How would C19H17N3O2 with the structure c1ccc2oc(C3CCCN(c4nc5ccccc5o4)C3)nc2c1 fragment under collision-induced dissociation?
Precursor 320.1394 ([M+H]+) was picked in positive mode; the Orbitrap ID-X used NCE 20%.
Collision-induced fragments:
320.139 999 C19H18N3O2+
186.091 220 C12H12NO+
201.102 67 C12H13N2O+
